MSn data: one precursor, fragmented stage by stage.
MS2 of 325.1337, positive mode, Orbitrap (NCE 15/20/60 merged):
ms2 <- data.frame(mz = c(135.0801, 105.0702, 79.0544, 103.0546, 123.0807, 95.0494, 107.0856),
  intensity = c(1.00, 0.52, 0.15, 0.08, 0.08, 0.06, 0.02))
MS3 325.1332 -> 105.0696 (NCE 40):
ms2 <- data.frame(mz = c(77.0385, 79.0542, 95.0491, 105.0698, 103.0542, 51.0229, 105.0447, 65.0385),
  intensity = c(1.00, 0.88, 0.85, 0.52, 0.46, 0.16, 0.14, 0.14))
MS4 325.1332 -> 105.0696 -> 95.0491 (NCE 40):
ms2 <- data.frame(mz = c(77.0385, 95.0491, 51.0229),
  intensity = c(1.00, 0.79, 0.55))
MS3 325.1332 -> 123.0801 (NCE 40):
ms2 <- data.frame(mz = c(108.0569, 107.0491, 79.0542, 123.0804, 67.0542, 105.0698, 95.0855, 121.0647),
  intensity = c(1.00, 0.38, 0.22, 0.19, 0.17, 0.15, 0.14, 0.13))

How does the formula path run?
C14H21N4O3S+ -(C6H12N4O3S)-> C8H9+
C14H21N4O3S+ -(C6H10N4O2S)-> C8H11O+
{"adduct": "[M+H]+", "formula": "C14H20N4O3S", "smiles": "COc1ccc(C)cc1Cn1nnc(C(C)(C)S(C)(=O)=O)n1"}
